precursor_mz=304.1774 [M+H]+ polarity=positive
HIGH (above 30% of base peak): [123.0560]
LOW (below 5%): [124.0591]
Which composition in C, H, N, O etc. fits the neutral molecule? C15H21N5O2
Precursor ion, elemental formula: C15H22N5O2+
Peak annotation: 123.0560 C6H7N2O+
Index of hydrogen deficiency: 8
Output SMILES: Cc1cn(C)nc1C(=O)NC1CCCC1Oc1cnn(C)c1
Which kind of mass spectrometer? Bruker timsTOF Pro 2
Energy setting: 40 eV
CCS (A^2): 174.2
